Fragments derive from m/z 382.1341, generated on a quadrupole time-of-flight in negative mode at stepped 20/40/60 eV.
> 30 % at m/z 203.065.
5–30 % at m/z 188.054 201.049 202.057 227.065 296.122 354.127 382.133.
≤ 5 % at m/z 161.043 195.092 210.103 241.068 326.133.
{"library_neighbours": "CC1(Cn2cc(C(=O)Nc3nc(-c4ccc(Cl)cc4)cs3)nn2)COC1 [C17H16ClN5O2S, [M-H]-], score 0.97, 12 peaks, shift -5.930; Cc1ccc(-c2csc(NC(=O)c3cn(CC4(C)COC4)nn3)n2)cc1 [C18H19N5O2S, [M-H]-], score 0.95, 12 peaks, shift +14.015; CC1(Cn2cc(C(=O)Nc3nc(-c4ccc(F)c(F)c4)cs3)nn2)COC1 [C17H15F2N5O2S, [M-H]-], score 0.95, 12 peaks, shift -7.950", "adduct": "[M-H]-", "formula": "C19H21N5O2S", "smiles": "Cc1ccc(-c2csc(NC(=O)c3cn(CC4(C)COC4)nn3)n2)cc1C", "name": "N-[4-(3,4-dimethylphenyl)-1,3-thiazol-2-yl]-1-[(3-methyloxetan-3-yl)methyl]-1H-1,2,3-triazole-4-carboxamide"}
